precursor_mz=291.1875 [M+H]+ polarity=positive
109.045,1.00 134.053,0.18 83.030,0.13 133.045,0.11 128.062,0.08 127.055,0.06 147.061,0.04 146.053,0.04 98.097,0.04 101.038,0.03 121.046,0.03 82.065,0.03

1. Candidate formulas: C17H23FN2O (+2.7 ppm), C17H26N2S (-5.0 ppm), C20H22N2 (+6.6 ppm), C10H20F2N8 (+8.0 ppm), C12H26N4O2S (+8.9 ppm); 13 CHNOPSFCl formulas within 10 ppm
2. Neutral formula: C17H23FN2O
3. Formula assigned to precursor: C17H24FN2O+
4. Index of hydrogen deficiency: 7
5. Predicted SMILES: CC1(C)NC(=O)CCC1NC1CC(c2cccc(F)c2)C1
6. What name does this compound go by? 5-{[3-(3-fluorophenyl)cyclobutyl]amino}-6,6-dimethylpiperidin-2-one
7. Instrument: Bruker timsTOF Pro 2
8. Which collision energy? 60 eV
9. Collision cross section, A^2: 171.8
